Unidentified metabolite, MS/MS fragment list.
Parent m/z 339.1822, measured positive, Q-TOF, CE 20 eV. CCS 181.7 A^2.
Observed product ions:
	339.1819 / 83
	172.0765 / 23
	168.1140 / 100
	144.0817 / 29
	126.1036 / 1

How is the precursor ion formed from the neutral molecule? [M+H]+. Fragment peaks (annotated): 172.0765 C11H10NO+; 168.1140 C8H14N3O+; 144.0817 C10H10N+. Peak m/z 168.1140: C8H14N3O+. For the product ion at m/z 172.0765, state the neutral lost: C8H13N3O. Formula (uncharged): C19H22N4O2. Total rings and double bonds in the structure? 11. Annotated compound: 1-[3-(5-methyl-1,2,4-oxadiazol-3-yl)piperidin-1-yl]-2-(6-methyl-1H-indol-3-yl)ethan-1-one. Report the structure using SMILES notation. Cc1ccc2c(CC(=O)N3CCCC(c4noc(C)n4)C3)c[nH]c2c1.
